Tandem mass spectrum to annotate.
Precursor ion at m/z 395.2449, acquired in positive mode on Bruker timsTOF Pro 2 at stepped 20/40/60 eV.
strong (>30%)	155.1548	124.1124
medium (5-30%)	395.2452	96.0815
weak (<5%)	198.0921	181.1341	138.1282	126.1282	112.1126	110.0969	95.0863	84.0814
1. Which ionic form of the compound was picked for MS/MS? [M+H]+
2. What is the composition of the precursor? C23H31N4O2+
3. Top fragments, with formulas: 181.1341 C10H17N2O+, 155.1548 C9H19N2+, 124.1124 C8H14N+, 110.0969 C7H12N+, 96.0815 C6H10N+
4. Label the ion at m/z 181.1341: C10H17N2O+
5. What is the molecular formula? C23H30N4O2
6. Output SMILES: O=c1ccccn1Cc1ccc(CNC(=O)N2CCCC2C2CCCN2C)cc1
